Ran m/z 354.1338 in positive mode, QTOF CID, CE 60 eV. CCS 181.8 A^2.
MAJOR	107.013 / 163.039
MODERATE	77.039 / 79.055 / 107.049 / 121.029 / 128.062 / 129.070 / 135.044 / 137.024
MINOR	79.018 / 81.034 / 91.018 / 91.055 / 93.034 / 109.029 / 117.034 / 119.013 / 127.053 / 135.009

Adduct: [M+H]+
Formula: C20H19NO5
Smiles: O=C(O)C1CN(C(=O)c2cccc3c2OCCO3)CC1c1ccccc1
